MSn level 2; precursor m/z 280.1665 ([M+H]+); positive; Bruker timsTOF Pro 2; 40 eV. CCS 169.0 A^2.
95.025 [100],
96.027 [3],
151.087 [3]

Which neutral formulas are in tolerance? C12H26NO4P (-2.6 ppm), C14H21N3O3 (+3.3 ppm), C14H24ClF2N (+9.6 ppm); 12 CHNOPSFCl formulas within 10 ppm. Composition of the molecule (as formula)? C14H21N3O3. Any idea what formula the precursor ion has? C14H22N3O3+. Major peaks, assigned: 95.025 C4H3N2O+. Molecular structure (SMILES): C(C)(C)(C)n1cc(C(=O)N2CCCCC2C(=O)O)cn1. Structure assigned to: (2R)-1-(1-tert-butyl-1H-pyrazole-4-carbonyl)piperidine-2-carboxylic acid.
